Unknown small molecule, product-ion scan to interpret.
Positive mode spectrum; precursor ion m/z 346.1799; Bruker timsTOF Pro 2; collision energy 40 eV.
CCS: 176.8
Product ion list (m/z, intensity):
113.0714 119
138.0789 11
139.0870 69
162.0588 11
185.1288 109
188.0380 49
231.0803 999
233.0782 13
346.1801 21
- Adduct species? [M+H]+
- Proposed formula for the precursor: C15H28N3O4S+
- Determine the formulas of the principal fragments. 231.0803 C9H15N2O3S+, 185.1288 C9H17N2O2+, 113.0714 C5H9N2O+
- State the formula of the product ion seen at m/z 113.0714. C5H9N2O+
- Precursor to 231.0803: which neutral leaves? C6H13NO
- Determine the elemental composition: C15H27N3O4S
- Groups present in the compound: sulfone, tertiary amine, urea, morpholine, pyrrolidine
- Deduced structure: CC1(C)COCCN1CCNC(=O)N1CC2CCS(=O)(=O)C2C1
